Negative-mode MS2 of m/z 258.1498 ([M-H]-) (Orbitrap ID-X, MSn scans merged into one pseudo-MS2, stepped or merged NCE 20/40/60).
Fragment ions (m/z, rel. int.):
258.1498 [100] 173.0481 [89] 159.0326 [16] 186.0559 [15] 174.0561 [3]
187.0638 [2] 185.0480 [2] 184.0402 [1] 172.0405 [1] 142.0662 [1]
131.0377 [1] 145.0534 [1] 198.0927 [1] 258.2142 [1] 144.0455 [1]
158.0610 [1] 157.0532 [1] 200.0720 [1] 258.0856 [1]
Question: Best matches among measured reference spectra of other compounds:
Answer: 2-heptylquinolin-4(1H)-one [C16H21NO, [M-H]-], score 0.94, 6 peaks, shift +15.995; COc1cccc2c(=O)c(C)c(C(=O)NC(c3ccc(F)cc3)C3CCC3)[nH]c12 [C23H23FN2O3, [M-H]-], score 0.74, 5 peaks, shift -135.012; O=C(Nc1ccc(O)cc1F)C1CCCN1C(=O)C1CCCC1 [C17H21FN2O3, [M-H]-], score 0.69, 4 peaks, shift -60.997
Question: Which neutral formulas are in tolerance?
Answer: C16H21NO2 (-0.6 ppm), C6H19F2N7O2 (+1.0 ppm), C11H22ClN5 (+2.7 ppm), C9H21N7S (-3.2 ppm), C13H22FNO3 (-5.0 ppm); 6 CHNOPSFCl formulas within 5 ppm
Question: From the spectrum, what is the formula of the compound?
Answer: C16H21NO2
Question: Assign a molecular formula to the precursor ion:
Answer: C16H20NO2-
Question: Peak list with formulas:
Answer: 186.0559 C11H8NO2-; 174.0561 C10H8NO2-; 173.0481 C10H7NO2-; 159.0326 C9H5NO2-
Question: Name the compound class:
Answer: Quinolines and derivatives
Question: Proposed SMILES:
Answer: CCCCCCCc1[nH]c2ccccc2c(=O)c1O
Question: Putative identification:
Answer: 2-HEPTYL-3-HYDROXY-4-QUINOLONE
Question: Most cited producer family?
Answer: Pseudomonadaceae
